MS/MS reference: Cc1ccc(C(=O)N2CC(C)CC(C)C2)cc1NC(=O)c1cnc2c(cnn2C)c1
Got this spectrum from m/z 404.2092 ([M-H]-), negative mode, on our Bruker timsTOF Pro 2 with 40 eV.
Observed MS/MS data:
132.0574 81 C7H6N3-
227.1193 4 C14H15N2O-
253.1350 4 C16H17N2O-
271.1460 50 C16H19N2O2-
386.1985 24 C23H24N5O-
404.2108 100 C23H26N5O2-
